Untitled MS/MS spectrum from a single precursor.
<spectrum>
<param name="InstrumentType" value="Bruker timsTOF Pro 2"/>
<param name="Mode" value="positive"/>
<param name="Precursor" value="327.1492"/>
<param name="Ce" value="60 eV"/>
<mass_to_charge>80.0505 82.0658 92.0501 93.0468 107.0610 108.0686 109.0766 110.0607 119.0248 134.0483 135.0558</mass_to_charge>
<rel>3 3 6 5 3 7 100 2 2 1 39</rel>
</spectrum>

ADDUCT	[M+H]+
FORMULA	C14H22N4O3S
SMILES	O=S(C)(=O)N1CCC(CNC(=O)Nc2ccncc2C)CC1
